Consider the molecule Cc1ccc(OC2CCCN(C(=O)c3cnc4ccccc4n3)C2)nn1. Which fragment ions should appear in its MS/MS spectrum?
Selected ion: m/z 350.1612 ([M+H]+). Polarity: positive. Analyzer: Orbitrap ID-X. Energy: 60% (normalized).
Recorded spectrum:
110.0599 3 C6H8NO+
129.0447 22 C8H5N2+
130.0400 2 C7H4N3+
131.0604 2 C8H7N2+
147.0553 100 C8H7N2O+
175.0505 5 C9H7N2O2+
186.0664 2 C10H8N3O+
240.1135 2 C14H14N3O+
